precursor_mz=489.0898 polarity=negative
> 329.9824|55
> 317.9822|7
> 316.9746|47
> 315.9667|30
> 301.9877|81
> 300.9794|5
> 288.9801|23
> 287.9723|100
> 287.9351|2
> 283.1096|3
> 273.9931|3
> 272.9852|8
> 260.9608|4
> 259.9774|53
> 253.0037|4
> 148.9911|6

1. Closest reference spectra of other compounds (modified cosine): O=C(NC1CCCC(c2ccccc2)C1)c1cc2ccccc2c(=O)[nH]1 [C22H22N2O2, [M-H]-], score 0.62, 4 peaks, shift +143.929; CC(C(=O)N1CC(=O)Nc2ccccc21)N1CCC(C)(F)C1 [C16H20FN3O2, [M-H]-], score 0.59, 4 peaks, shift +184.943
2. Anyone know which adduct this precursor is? [M-H]-
3. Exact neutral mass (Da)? 490.0975
4. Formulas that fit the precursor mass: C23H21Cl2FN4O3 (-0.8 ppm), C29H15FN2O5 (+1.2 ppm), C24H15F5N2O4 (+3.8 ppm), C22H24ClN4O3PS (-5.0 ppm); 257 CHNOPSFCl formulas within 5 ppm
5. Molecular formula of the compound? C23H21Cl2FN4O3
6. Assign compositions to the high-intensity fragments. 283.1096 C16H15N2O3-
7. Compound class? Benzodiazines
8. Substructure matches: amide, methoxy, aniline nitrogen, benzene ring, piperidine, pyrimidine, aryl fluoride
9. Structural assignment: C=CC(=O)N1CCC(Oc2cc3c(Nc4ccc(Cl)c(Cl)c4F)ncnc3cc2OC)CC1
10. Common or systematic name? Poziotinib
11. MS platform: Orbitrap ID-X
12. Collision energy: NCE 60%
